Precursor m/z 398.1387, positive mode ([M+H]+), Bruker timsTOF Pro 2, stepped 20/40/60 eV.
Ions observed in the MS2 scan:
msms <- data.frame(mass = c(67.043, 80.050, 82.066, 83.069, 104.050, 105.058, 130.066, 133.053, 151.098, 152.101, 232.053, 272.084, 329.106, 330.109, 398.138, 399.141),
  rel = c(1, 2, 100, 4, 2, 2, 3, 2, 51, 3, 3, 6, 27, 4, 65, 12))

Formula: C20H20ClN5O2
Smiles: c1(Cl)cccc(Oc2ccc(NC(=O)CN3CCC(n4cncn4)C3)cc2)c1
